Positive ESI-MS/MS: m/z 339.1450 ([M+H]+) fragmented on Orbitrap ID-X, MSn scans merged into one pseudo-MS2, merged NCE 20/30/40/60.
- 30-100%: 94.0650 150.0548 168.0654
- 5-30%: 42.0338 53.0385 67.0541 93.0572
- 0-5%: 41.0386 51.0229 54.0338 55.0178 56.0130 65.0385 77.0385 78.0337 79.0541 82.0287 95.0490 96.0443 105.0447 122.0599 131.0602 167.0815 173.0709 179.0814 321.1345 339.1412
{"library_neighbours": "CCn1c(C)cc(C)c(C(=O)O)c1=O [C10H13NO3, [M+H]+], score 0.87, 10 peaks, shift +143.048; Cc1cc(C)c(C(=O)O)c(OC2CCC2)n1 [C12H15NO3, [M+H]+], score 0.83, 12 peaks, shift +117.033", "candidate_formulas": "C18H18N4O3 (-0.5 ppm), C15H27FO3S2 (-2.5 ppm), C13H21F3N4OS (-3.2 ppm); 27 CHNOPSFCl formulas within 5 ppm", "formula": "C18H18N4O3", "fragments": "150.0548 C8H8NO2+; 94.0650 C6H8N+; 42.0338 C2H4N+", "diagnostic_ions": "77.0385 = phenyl", "rdbe": "12", "smiles": "Cc1cc(C)c(C(=O)NCCc2nc(-c3ccccc3)no2)c(=O)[nH]1", "name": "EiM08-38895"}
